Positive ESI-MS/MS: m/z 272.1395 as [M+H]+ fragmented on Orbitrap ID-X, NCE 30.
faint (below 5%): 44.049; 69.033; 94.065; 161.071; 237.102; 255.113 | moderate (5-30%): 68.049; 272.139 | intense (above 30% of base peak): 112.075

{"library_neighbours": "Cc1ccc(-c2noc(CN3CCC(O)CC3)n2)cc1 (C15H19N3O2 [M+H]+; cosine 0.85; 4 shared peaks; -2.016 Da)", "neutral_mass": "271.1321", "formula": "C15H17N3O2", "smiles": "O=C(CC1CCNC1)Nc1cccc(-c2cnco2)c1"}
